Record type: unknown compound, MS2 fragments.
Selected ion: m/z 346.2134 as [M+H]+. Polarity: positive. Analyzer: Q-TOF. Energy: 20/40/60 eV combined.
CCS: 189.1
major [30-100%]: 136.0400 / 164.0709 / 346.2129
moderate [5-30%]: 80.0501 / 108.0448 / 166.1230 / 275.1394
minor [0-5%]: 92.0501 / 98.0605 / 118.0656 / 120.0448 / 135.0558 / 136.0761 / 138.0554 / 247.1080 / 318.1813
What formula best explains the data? C19H27N3O3
Structure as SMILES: CCOc1nc(C)ccc1C(=O)NC1CCC(C(=O)N2CCCC2)C1
Molecule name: 2-ethoxy-6-methyl-N-[(1S,3R)-3-(pyrrolidine-1-carbonyl)cyclopentyl]pyridine-3-carboxamide
